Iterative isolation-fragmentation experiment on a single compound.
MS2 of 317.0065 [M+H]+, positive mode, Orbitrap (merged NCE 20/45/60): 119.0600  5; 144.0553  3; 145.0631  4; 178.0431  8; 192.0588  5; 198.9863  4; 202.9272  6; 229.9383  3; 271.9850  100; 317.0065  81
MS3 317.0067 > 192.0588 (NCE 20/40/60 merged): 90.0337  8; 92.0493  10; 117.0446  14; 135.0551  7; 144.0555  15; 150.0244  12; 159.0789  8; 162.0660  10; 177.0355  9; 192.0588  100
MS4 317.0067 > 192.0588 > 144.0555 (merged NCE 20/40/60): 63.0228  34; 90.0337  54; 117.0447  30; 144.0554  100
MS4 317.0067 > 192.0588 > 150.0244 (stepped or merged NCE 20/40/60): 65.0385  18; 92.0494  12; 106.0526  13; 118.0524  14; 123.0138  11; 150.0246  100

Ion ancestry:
C10H14BrN4OS+ -(CH4BrNO)-> C9H10N3S+ -(CH4S)-> C8H6N3+
C10H14BrN4OS+ -(CH4BrNO)-> C9H10N3S+ -(C2H4N)-> C7H6N2S+
Formula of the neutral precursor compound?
C10H13BrN4OS
Which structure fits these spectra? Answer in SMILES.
CSc1ncc(Br)c(N2CCCC2C(N)=O)n1
